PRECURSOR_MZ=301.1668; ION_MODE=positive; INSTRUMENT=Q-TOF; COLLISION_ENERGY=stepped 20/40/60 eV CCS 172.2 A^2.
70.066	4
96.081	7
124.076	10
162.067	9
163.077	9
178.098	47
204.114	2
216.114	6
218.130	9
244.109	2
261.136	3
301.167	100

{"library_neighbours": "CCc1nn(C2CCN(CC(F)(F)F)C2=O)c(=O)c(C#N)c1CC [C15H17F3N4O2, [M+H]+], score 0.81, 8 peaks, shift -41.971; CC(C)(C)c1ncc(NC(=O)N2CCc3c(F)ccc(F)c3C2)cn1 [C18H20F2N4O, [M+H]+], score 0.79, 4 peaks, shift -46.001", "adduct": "[M+H]+", "candidate_formulas": "C16H20N4O2 (+3.0 ppm), C12H25FO7 (+3.6 ppm), C12H26ClFN2O3 (-6.9 ppm); 25 CHNOPSFCl formulas within 10 ppm", "formula": "C16H20N4O2", "precursor_ion": "C16H21N4O2+", "fragments": "218.130 C12H16N3O+; 178.098 C9H12N3O+; 124.076 C7H10NO+", "smiles": "C=CCN1CCC(n2nc(CC)c(CC)c(C#N)c2=O)C1=O"}
